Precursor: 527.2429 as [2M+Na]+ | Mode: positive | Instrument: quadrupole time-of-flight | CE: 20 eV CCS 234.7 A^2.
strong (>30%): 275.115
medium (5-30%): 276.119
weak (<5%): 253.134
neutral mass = 252.1263
formula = C16H16N2O
fragments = 275.115 C16H16N2NaO+
rdbe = 10
